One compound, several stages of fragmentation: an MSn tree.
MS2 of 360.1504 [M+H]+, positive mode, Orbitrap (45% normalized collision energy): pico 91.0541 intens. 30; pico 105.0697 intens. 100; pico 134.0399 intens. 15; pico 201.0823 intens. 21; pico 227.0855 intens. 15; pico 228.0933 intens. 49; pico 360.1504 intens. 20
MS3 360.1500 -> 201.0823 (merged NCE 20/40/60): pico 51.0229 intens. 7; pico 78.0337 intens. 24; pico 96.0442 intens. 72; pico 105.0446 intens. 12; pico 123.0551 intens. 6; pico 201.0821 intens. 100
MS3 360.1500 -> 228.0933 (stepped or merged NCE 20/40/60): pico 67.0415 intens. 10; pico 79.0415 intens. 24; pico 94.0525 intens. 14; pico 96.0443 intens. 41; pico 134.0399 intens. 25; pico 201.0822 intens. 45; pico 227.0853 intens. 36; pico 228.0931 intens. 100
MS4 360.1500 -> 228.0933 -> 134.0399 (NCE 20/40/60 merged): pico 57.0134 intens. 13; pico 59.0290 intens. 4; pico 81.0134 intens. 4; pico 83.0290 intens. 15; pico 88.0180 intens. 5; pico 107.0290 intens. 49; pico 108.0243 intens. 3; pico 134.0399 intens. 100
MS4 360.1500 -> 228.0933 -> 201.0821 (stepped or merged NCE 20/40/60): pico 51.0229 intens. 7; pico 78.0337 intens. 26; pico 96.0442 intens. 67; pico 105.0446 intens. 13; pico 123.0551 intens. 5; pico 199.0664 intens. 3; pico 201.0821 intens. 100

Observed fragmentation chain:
C22H19FN3O+ -(C9H8O)-> C13H11FN3+ -(CHN)-> C12H10FN2+
Formula: C22H18FN3O
Smiles: O=C(CCc1ccccc1)Nc1c(-c2ccc(F)cc2)nc2ccccn12
